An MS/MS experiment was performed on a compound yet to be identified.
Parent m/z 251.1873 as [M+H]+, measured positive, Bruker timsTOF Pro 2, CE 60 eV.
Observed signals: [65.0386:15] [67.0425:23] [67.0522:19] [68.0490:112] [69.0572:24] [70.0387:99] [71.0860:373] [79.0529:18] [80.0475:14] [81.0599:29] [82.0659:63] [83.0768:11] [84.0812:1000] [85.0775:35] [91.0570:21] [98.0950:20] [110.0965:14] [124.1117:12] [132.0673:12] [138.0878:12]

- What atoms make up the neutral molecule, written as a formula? C13H22N4O
- SMILES: CCC(C)(C)C(=O)N1CCCC(n2cncn2)C1
